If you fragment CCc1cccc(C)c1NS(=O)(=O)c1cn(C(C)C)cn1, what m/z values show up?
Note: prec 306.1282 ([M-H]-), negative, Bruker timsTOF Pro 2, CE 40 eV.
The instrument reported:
109.0773(100%)
173.0378(49%)
173.0417(37%)
65.0162(13%)
